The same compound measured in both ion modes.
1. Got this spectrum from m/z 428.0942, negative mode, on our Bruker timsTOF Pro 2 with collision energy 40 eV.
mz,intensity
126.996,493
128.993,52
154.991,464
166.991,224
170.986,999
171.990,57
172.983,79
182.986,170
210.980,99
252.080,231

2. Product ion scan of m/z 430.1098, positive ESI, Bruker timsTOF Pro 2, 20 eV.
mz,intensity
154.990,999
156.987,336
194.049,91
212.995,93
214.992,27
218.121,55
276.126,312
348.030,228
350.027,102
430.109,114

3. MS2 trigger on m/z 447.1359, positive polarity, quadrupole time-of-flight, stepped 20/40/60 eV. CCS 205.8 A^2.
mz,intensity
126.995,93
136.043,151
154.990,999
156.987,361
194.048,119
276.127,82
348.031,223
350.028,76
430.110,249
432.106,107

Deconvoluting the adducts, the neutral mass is 429.1015 from 428.0942 as [M-H]-; 429.1025 from 430.1098 as [M+H]+; 429.1021 from 447.1359 as [M+NH4]+.
Which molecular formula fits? C19H24ClNO6S. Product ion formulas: from the [M+H]+ precursor, 348.030 C13H15ClNO6S+; 276.126 C12H22NO4S+; 212.995 C9H6ClO4+; 194.049 C6H12NO4S+; 154.990 C7H4ClO2+. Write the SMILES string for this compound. O=C(OCC(=O)N(C1CCCCC1)C1CCS(=O)(=O)C1)c1cc(Cl)ccc1O. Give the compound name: [cyclohexyl(1,1-dioxo-1lambda6-thiolan-3-yl)carbamoyl]methyl 5-chloro-2-hydroxybenzoate.
